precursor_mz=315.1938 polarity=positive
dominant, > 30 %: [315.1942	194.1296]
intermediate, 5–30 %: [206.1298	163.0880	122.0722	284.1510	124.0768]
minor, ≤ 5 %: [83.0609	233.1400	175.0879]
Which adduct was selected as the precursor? [M+H]+
Identify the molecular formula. C16H22N6O
Main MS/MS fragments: 284.1510 C15H18N5O+; 206.1298 C11H16N3O+; 194.1296 C10H16N3O+; 163.0880 C9H11N2O+; 124.0768 C7H10NO+; 122.0722 C6H8N3+; 83.0609 C4H7N2+
SMILES: Cc1nccc(NCC2CCC(=O)N(C)C2c2nccn2C)n1
Which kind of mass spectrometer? Bruker timsTOF Pro 2
CE: 20 eV
CCS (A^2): 178.3
